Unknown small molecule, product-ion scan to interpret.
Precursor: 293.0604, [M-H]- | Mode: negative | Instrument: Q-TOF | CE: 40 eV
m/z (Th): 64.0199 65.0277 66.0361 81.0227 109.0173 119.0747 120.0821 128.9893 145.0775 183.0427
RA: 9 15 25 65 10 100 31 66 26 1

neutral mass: 294.0674
precursor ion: C13H13N2O4S-
fragments: 128.9893 C4H3NO2S-; 120.0821 C8H10N-; 119.0747 C8H9N-; 109.0173 C5H3NO2-; 81.0227 C4H3NO-; 66.0361 C4H4N-; 65.0277 C4H3N-; 64.0199 C4H2N-
formula: C13H14N2O4S
rdbe: 8
groups: carboxylic acid; aniline nitrogen; sulfonamide; benzene ring
smiles: Cc1ccc(NS(=O)(=O)c2c[nH]c(C(=O)O)c2)cc1C
